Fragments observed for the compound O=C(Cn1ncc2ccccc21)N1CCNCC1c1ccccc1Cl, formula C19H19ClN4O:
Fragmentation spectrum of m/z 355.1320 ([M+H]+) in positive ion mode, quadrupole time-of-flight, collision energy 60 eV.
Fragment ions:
strong (>30%): 103.055 [C8H7+] 131.061 [C8H7N2+]
medium (5-30%): 77.039 [C6H5+] 104.050 [C7H6N+]
weak (<5%): 102.047 [C8H6+] 125.015 [C7H6Cl+] 130.065 [C9H8N+]
CCS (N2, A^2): 181.6
